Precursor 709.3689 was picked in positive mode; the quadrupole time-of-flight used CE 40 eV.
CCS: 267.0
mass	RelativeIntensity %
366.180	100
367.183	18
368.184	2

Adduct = [2M+Na]+
Formula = C19H25N3O3
